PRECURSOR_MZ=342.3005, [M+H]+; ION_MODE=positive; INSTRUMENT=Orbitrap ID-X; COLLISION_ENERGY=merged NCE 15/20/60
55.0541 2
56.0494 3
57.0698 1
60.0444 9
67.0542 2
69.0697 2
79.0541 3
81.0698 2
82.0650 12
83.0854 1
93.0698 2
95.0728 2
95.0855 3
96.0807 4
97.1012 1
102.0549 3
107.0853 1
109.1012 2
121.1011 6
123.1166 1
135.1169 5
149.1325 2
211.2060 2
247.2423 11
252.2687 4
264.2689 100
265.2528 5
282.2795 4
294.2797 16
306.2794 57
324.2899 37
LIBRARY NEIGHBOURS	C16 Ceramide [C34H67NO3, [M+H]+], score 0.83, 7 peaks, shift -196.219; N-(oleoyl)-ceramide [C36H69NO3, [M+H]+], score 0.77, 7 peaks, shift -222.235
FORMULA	C20H39NO3
NAME	N-acetylsphingosine
SMILES	CCCCCCCCCCCCCC=CC(O)C(CO)NC(C)=O
